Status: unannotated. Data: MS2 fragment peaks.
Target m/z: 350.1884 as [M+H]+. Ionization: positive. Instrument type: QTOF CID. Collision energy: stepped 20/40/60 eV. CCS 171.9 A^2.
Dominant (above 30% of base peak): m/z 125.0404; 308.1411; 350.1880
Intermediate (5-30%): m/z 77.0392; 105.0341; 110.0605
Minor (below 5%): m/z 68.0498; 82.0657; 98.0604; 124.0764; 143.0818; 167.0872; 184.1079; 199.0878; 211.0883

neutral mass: 349.1802
precursor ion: C18H25FN3O3+
neutral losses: C3H6 (propene) to 308.1411
formula: C18H24FN3O3
rdbe: 8
smiles: Cc1noc(C)c1CN(C)C(=O)NCc1ccc(OC(C)C)c(F)c1
